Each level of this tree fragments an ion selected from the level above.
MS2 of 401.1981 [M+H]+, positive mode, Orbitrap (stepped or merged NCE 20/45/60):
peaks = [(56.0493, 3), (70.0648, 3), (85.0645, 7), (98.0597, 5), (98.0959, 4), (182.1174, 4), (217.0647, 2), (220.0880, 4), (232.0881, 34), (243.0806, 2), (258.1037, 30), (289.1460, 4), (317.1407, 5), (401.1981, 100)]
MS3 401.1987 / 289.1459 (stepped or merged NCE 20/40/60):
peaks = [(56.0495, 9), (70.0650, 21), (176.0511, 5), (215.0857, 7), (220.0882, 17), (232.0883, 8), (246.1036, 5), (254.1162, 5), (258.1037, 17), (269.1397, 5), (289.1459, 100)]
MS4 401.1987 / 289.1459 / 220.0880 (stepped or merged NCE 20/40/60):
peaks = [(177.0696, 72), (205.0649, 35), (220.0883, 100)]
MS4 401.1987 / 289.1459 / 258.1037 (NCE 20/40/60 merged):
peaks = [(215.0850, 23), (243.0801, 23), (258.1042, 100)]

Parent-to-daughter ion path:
C21H26FN4O3+, minus C6H8O2 gives C15H18FN4O+, minus C4H7N gives C11H11FN3O+
C21H26FN4O3+, minus C6H8O2 gives C15H18FN4O+, minus CH5N gives C14H13FN3O+
{"formula": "C21H25FN4O3", "smiles": "c1(-c2ccc(OC)cc2)ncnc(N2CC(N(C)C(=O)C3CCCCO3)C2)c1F"}
